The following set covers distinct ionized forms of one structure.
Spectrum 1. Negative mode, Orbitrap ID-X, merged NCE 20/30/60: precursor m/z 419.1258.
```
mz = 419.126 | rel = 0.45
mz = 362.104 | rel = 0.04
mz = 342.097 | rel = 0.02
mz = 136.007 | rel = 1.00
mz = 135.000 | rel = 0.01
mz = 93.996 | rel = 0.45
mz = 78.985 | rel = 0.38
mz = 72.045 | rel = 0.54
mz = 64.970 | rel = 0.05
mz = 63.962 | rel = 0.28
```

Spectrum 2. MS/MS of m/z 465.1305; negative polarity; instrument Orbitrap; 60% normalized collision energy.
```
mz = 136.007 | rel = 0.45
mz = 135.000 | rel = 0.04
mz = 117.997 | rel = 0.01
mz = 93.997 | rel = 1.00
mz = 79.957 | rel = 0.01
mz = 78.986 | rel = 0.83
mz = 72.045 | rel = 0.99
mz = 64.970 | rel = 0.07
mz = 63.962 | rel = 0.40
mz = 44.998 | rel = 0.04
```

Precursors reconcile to 420.1331 from 419.1258 as [M-H]-; 420.1323 from 465.1305 as [M+HCOO]-.
Empirical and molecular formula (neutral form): C18H23F3N2O4S. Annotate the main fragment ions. from the [M+HCOO]- precursor, 136.007 C3H6NO3S-; 93.997 CH4NO2S-; 78.986 CH3O2S-; 72.045 C3H6NO-; 63.962 O2S-. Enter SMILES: CNC(=O)CS(=O)(=O)C1CCN(C(=O)CCc2ccc(C(F)(F)F)cc2)CC1.
